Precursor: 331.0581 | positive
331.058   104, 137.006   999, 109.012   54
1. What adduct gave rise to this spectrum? [M+H]+
2. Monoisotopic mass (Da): 330.0497
3. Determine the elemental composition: C16H14N2O2S2
4. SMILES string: Cc1sc2nc(C3CSc4ccccc4O3)[nH]c(=O)c2c1C
5. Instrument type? Bruker timsTOF Pro 2
6. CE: 20/40/60 eV combined
7. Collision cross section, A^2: 170.2
